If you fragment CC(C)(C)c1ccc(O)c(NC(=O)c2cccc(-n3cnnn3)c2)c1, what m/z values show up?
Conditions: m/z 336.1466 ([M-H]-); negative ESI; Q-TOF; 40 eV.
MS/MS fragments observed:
strong (>30%): 274.0993
medium (5-30%): 116.0380 117.0460 164.1085 [C10H14NO-] 174.0560 [C10H8NO2-] 175.0638 [C8H7N4O-] 190.0881 [C11H12NO2-] 290.1313
weak (<5%): 142.0405 207.0571 260.0833 292.1101
